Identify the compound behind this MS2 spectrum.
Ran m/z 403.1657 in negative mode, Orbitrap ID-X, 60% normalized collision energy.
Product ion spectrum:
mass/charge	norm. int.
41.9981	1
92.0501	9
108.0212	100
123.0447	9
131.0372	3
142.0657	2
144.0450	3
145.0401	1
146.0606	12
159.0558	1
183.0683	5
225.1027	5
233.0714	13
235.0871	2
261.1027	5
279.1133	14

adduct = [M-H]-
formula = C24H24N2O4
smiles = COc1ccc(OC(C)C(=O)Nc2ccccc2C(=O)NCc2ccccc2)cc1
